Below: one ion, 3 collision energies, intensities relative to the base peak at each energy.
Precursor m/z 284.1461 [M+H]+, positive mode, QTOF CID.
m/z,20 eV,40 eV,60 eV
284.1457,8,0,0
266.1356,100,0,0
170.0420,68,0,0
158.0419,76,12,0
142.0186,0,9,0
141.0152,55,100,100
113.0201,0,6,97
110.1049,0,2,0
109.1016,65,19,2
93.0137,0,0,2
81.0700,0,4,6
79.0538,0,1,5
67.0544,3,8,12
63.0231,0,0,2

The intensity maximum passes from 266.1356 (C15H18F2NO+) at low energy to 141.0152 (C7H3F2O+) at high energy.
- What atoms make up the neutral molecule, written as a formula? C15H19F2NO2
- Best-matching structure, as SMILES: C1CCCC(C)(CNC(=O)c2cccc(F)c2F)C1O
